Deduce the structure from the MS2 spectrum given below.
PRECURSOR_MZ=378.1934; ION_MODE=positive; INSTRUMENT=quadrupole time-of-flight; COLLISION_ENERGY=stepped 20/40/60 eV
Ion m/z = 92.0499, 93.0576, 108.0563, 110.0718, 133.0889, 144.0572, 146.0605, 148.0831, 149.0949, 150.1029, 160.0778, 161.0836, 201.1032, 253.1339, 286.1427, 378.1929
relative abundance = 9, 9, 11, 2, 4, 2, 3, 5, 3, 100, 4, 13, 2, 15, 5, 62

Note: [M+H]+ assumed; M = 378.1934 - 1.0073 = 377.1861 Da.
At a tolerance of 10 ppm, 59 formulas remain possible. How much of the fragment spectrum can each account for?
C18H24FN5O3 -0.5 ppm, 100%
C12H25FN9O2P +2.2 ppm, 100%
C21H23N5O2 +2.5 ppm, 98%
C18H27N5O2S -6.4 ppm, 100%
Coverage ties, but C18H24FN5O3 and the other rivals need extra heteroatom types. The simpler C21H23N5O2 is right (+2.5 ppm; RDBE 13).
Product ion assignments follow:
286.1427 C15H18N4O2+, loss of C6H6N
253.1339 C16H17N2O+, loss of C5H7N3O
161.0836 C8H9N4+, loss of C13H15NO2
150.1029 C8H12N3+, loss of C13H12N2O2
108.0563 C5H6N3+, loss of C16H18N2O2
93.0576 C6H7N+, loss of C15H17N4O2
92.0499 C6H6N+, loss of C15H18N4O2
Fragment-to-structure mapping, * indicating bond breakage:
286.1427 *Oc1cccc(NC2CCCN(c3cnn(C)c3)C2=O)c1
253.1339 *CCCC(*)Nc1cccc(OCc2cccnc2)c1
108.0563 *CN(*)c1cnn(C)c1
93.0576 *Cc1cccnc1
All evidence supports C21H23N5O2 with the connectivity Cn1cc(N2CCCC(Nc3cccc(OCc4cccnc4)c3)C2=O)cn1.
